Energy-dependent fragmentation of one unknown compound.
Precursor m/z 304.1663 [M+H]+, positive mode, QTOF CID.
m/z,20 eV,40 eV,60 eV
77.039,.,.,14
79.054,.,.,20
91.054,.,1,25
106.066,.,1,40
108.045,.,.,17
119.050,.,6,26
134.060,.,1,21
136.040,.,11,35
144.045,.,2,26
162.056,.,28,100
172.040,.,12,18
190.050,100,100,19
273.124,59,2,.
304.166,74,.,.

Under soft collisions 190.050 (C10H8NO3+) leads; under hard collisions 162.056 (C9H8NO2+) leads.
Fragments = 273.124 C15H17N2O3+; 190.050 C10H8NO3+; 172.040 C10H6NO2+; 162.056 C9H8NO2+; 144.045 C9H6NO+; 136.040 C7H6NO2+; 134.060 C8H8NO+; 119.050 C8H7O+
Formula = C16H21N3O3
Smiles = CNC1CCCN(C(=O)c2cccc3c2OC(C)C(=O)N3)C1
